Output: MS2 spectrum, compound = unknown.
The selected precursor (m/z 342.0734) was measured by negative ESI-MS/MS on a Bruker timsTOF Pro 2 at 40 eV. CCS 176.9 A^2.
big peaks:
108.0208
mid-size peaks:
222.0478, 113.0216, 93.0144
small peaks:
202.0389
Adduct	[M-H]-
Formula	C14H15F2N3O3S
Smiles	CCS(=O)(=O)CCn1ccc(NC(=O)c2cc(F)ccc2F)n1
Name	N-{1-[2-(ethanesulfonyl)ethyl]-1H-pyrazol-3-yl}-2,5-difluorobenzamide
